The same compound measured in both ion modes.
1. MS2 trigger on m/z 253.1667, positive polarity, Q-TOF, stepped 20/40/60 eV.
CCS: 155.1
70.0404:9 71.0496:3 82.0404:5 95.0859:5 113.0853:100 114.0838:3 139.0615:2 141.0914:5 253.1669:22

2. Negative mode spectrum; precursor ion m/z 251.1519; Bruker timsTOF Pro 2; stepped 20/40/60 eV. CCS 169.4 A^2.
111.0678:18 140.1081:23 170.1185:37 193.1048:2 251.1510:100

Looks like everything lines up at 252.1594 from 253.1667 as [M+H]+; 252.1592 from 251.1519 as [M-H]- neutral.
Formula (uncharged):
C12H20N4O2
Major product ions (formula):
from the [M-H]- precursor, 170.1185 C9H16NO2-; 140.1081 C8H14NO-; 111.0678 C4H7N4-
Report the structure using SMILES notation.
CCC1OCCCC1C(=O)N(C)Cc1nnc[nH]1
